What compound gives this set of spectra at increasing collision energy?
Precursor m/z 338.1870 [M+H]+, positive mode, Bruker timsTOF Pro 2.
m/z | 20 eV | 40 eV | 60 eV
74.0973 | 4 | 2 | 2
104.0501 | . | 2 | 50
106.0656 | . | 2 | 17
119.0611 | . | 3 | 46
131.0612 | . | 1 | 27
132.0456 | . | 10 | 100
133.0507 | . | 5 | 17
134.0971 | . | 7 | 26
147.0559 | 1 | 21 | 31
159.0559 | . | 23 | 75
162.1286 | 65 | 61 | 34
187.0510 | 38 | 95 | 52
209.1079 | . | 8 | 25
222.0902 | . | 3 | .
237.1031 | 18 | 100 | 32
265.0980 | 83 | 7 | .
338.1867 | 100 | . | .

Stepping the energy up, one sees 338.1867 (C20H24N3O2+) lose its lead to 132.0456 (C8H6NO+).
Fragments: 265.0980 C16H13N2O2+; 237.1031 C15H13N2O+; 209.1079 C14H13N2+; 187.0510 C10H7N2O2+; 162.1286 C11H16N+; 159.0559 C9H7N2O+; 147.0559 C8H7N2O+; 134.0971 C9H12N+
Formula: C20H23N3O2
Smiles: CCN(CC)C(C(=O)Nc1ccc2c(c1)CC(=O)N2)c1ccccc1
